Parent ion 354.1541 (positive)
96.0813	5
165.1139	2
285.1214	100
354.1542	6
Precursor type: [M+H]+. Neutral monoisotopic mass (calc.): 353.1463. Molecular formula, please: C16H18F3N5O. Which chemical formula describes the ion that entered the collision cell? C16H19F3N5O+. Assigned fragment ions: 285.1214 C14H16F3N2O+, 96.0813 C6H10N+. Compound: 2-[3-(1H-1,2,3-triazol-1-yl)piperidin-1-yl]-N-[2-(trifluoromethyl)phenyl]acetamide. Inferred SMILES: n1ccn(C2CCCN(CC(=O)Nc3ccccc3C(F)(F)F)C2)n1. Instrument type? Bruker timsTOF Pro 2. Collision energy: 20 eV. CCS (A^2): 179.6.
